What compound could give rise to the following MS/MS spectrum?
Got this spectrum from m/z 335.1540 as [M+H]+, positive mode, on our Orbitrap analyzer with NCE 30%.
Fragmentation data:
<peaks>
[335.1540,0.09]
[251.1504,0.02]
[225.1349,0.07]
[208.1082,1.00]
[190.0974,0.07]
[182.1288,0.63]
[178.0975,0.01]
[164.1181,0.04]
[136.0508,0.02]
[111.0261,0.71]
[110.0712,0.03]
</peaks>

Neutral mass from [M+H]+: 335.1540 - 1.0073 = 334.1467 Da.
Even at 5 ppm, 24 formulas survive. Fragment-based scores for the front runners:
C9H22N10S2 -0.9 ppm, 30%
C16H22N4O2S +1.1 ppm, 100%
C13H23FN4O3S -2.3 ppm, 97%
C11H17F3N8O -3.0 ppm, 31%
C13H20F2N4O4 +4.4 ppm, 70%
Rather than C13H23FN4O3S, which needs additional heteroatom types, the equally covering C16H22N4O2S is selected (+1.1 ppm, RDBE 8).
Main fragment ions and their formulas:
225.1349 C10H17N4O2+, loss of C6H6S
208.1082 C10H14N3O2+, loss of C6H9NS
190.0974 C10H12N3O+, loss of C6H11NOS
182.1288 C9H16N3O+, loss of C7H7NOS
111.0261 C6H7S+, loss of C10H16N4O2
Observed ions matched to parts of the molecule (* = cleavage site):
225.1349 *NC(=O)Nc1cc(C2CCCOC2)nn1C
208.1082 *C(=O)Nc1cc(C2CCCOC2)nn1C
182.1288 *Nc1cc(C2CCCOC2)nn1C
111.0261 *C(C)c1cccs1
So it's CC(NC(=O)Nc1cc(C2CCCOC2)nn1C)c1cccs1, which fits C16H22N4O2S.
